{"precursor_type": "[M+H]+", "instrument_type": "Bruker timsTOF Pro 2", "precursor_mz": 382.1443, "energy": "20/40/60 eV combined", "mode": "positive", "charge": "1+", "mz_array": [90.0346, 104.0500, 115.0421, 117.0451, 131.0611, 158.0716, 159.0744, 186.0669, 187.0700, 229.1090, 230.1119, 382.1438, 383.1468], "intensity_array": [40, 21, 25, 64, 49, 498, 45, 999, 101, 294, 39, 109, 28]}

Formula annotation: C20H20ClN5O
Annotated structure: Cn1cnc(-c2ccc(C(=O)N3CCNCC3c3ccccc3Cl)cc2)n1
